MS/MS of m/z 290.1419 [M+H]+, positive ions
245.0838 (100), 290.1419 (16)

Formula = C16H20ClN3
Class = Benzylamines
Name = Chloropyramine
Smiles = CN(C)CCN(Cc1ccc(Cl)cc1)c1ccccn1
Instrument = Orbitrap ID-X
Collision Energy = NCE 15
